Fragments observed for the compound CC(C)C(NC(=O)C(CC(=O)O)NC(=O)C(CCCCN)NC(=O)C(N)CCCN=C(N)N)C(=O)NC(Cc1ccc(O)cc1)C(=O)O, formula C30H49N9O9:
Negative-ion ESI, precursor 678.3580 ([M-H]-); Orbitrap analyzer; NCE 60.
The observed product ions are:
82.0292; 0.09 | 96.0085; 0.08 | 98.0241; 0.16 | 109.0163; 0.13 | 115.0870; 0.08 | 119.0495; 1.00 | 144.1135; 0.16 | 151.0869; 0.16 | 152.0708; 0.33 | 163.0392; 0.15 | 165.1024; 0.08 | 169.0973; 0.11 | 180.0657; 0.49 | 191.0815; 0.20 | 240.1818; 0.31 | 258.1923; 0.42
